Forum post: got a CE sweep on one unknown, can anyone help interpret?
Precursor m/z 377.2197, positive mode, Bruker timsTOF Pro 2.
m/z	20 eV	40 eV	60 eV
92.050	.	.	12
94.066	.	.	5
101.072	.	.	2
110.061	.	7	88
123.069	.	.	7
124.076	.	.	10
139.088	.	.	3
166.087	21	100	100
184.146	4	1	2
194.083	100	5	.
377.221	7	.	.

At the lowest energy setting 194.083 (C10H12NO3+) is the base peak; at the highest, 166.087 (C9H12NO2+) is.
Adduct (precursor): [M+H]+. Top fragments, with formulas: 194.083 C10H12NO3+; 166.087 C9H12NO2+; 124.076 C7H10NO+; 110.061 C6H8NO+; 92.050 C6H6N+. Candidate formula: C19H28N4O4. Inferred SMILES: Cc1ccn(CC(C)(O)C(=O)N2CCC(N3CCCNC3=O)CC2)c(=O)c1.
